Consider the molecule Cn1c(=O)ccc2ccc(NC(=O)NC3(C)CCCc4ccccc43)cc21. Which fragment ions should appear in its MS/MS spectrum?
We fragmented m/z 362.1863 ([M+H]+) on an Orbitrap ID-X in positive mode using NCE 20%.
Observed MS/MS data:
362.1857	100	C22H24N3O2+
218.0925	16	C11H12N3O2+
201.0658	78	C11H9N2O2+
175.0866	18	C10H11N2O+
145.1011	15	C11H13+
